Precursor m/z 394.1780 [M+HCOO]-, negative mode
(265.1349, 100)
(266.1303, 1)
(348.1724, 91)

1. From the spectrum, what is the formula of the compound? C21H23N3O2
2. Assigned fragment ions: 348.1724 C21H22N3O2-; 265.1349 C17H17N2O-
3. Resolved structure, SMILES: O=C(Nc1cccc(C(=O)N2CC(Cc3ccccc3)C2)c1)NC1CC1
4. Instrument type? Bruker timsTOF Pro 2
5. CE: 20 eV
6. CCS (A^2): 202.4
